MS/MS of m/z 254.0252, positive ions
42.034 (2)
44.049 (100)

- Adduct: [M+H]+
- Formula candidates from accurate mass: C14H4FNO3 (+1.6 ppm), C12H6F3NS (+2.4 ppm), C11H5F2NO4 (-2.9 ppm), C10H3N7S (+3.4 ppm), C9H8ClN5S (-3.8 ppm); 16 CHNOPSFCl formulas within 5 ppm
- What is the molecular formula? C9H8ClN5S
- Key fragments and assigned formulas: 44.049 C2H6N+
- What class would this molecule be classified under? Organoheterocyclic compounds > Benzothiadiazoles
- Functional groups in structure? aniline nitrogen, guanidine, benzene ring, aryl chloride
- What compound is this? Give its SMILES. n1snc2c(NC3=NCCN3)c(Cl)ccc12
- Identity: tizanidine
- Instrument: Orbitrap ID-X
- CE: 60% (normalized)
